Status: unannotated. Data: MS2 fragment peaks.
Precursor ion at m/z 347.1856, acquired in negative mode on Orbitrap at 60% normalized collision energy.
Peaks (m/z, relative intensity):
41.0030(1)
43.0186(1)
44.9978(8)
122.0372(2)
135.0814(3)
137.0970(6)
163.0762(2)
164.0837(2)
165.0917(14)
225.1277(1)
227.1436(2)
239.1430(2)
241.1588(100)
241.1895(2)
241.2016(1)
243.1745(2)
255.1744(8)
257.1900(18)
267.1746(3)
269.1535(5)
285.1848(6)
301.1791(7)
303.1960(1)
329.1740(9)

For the [M-H]- case the neutral comes to 347.1856 + 1.0073 = 348.1929 Da.
Mass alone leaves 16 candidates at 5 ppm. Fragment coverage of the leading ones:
C15H29ClN4O3 +0.2 ppm, 97%
C14H29N4O4P +0.7 ppm, 97%
C13H25FN6O4 +2.1 ppm, 94%
C20H28O5 -2.3 ppm, 98%
Parsimony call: C20H28O5 (-2.3 ppm, RDBE 7) beats C15H29ClN4O3, which covers the fragments equally but needs more heteroatom kinds.
Assign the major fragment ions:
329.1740 C20H25O4-, loss of water (H2O)
301.1791 C19H25O3-, loss of formic acid (or H2O + CO) (CH2O2)
285.1848 C19H25O2-, loss of CH2O3
257.1900 C18H25O-, loss of C2H2O4
255.1744 C18H23O-, loss of C2H4O4
241.1588 C17H21O-, loss of C3H6O4
165.0917 C10H13O2-, loss of C10H14O3
137.0970 C9H13O-, loss of C11H14O4
44.9978 CHO2-, loss of C19H26O3
Fragmentation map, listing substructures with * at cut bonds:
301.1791 *C12CC(=C)C(CCC1C1(C)CCCC3(C)C(=O)OC(O)C31)C2
285.1848 *C1OC(=O)C2(C)CCCC(C)(C3CCC4CC3(*)CC4=C)C12
165.0917 *C1CCC2CC1(C(=O)O)CC2=C
The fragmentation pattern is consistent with C1(=C)CC2(C(=O)O)CC1CCC2C1(C)CCCC2(C)C(=O)OC(O)C21, formula C20H28O5.
